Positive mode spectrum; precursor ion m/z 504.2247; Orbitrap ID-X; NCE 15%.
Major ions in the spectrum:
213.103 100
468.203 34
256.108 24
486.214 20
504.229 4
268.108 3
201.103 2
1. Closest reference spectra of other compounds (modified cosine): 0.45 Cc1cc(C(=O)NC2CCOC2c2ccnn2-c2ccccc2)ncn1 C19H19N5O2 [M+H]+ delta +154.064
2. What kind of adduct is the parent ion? [M+H]+
3. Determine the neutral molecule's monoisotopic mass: 503.2169
4. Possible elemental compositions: C18H31FN9O5P (+0.9 ppm), C27H29N5O5 (+1.1 ppm), C18H35ClF5N3O5 (-2.2 ppm), C17H36ClFN7O5P (-2.8 ppm), C20H37ClF6NO2P (+3.9 ppm); 123 CHNOPSFCl formulas within 5 ppm
5. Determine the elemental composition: C27H29N5O5
6. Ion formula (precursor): C27H30N5O5+
7. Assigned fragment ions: 468.203 C27H26N5O3+, 256.108 C14H14N3O2+, 213.103 C13H13N2O+
8. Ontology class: Diazanaphthalenes / Benzodiazines
9. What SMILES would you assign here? CC(C)C1(O)NC(=O)C(CC2(O)c3ccccc3N3C(=O)C(C)(C)NC32)n2c1nc1ccccc1c2=O
10. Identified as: Scequinadoline I
